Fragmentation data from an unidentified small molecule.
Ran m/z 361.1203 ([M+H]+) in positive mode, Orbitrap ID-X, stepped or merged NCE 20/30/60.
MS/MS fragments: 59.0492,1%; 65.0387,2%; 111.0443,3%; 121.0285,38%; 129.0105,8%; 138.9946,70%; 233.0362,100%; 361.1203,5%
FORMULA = C20H21ClO4
CLASS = Benzophenones
SMILES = CC(C)OC(=O)C(C)(C)Oc1ccc(C(=O)c2ccc(Cl)cc2)cc1
NAME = fenofibrate
